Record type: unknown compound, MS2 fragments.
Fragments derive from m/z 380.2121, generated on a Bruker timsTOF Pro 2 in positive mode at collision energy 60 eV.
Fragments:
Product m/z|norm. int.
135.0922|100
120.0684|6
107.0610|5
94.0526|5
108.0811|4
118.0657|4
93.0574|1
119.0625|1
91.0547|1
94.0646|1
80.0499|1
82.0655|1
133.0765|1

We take [M+H]+, so the intact neutral weighs 380.2121 - 1.0073 = 379.2048 Da.
Accurate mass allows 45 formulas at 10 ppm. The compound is C18H29N5O2S (+1.7 ppm, 7 rings plus double bonds).
Reading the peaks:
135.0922 C8H11N2+, loss of C10H19N3O2S
120.0684 C7H8N2+, loss of C11H22N3O2S
118.0657 C8H8N+, loss of C10H22N4O2S
107.0610 C6H7N2+, loss of C12H23N3O2S
94.0526 C5H6N2+, loss of C13H24N3O2S
The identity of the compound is Cc1nn(CC(C)C)c(C)c1S(=O)(=O)N(C)Cc1cn2c(n1)CCCC2, formula C18H29N5O2S.
